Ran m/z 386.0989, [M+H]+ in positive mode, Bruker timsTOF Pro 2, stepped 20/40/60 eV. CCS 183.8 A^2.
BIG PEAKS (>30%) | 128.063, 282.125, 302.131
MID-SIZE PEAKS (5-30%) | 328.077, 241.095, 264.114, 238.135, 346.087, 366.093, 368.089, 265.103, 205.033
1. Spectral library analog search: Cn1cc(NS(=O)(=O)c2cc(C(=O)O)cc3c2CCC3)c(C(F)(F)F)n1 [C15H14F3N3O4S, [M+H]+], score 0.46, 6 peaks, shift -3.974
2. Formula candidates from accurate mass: C16H17F2N3O4S (+2.2 ppm), C19H13F6NO (+3.9 ppm), C11H22Cl2N7O2P (-8.7 ppm); 150 CHNOPSFCl formulas within 10 ppm
3. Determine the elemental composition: C16H17F2N3O4S
4. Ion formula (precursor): C16H18F2N3O4S+
5. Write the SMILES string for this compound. Cc1[nH]nc(C(F)F)c1NS(=O)(=O)c1cc(C(=O)O)cc2c1CCCC2
